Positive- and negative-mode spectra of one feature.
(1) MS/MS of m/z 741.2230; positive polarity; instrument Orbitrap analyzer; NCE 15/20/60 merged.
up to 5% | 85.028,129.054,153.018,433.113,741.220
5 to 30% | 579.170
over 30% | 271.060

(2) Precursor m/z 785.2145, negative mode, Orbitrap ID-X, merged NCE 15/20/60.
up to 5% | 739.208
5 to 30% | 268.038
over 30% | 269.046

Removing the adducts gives 740.2157 from 741.2230 as [M+H]+; 740.2163 from 785.2145 as [M+HCOO]-.
FORMULA: C33H40O19
FRAGMENTS: from the [M+HCOO]- precursor, 269.046 C15H9O5-; 268.038 C15H8O5-
NAME: Apigenin-7-O-(2G-rhamnosyl)gentiobioside
SMILES: CC1OC(OC2C(Oc3cc(O)c4c(=O)cc(-c5ccc(O)cc5)oc4c3)OC(COC3OC(CO)C(O)C(O)C3O)C(O)C2O)C(O)C(O)C1O
